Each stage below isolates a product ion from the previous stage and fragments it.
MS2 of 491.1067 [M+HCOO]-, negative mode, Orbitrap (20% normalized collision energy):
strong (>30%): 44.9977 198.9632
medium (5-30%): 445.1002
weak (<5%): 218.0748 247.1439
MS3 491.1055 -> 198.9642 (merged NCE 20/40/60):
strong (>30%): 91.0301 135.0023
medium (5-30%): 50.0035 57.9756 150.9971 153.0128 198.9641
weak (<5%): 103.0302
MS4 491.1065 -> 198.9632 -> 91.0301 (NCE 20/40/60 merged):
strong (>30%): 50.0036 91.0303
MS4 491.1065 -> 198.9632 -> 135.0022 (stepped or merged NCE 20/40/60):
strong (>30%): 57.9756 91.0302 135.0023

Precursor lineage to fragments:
C21H23N4O6S2- -(C15H20N2O4)-> C6H3N2O2S2- -(O2S)-> C6H3N2S-
1. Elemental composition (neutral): C20H22N4O4S2
2. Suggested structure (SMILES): COc1cccc(CNC(=O)C2CCCN(S(=O)(=O)c3cccc4nsnc34)C2)c1
